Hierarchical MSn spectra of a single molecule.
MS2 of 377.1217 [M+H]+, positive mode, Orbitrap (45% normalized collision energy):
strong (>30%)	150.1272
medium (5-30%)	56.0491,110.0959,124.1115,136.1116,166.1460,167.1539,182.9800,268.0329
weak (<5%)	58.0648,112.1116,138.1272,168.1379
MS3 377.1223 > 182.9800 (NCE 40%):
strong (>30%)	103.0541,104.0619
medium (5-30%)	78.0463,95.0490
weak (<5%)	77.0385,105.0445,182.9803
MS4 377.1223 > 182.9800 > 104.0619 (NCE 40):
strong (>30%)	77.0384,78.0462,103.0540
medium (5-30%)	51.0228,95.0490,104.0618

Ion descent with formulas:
C19H26BrN2O+ -(C11H18N2O)-> C8H8Br+ -(Br)-> C8H8+
FORMULA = C19H25BrN2O
SMILES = O=C(CCc1ccccc1Br)N1CC(N2CC3CCCC3C2)C1
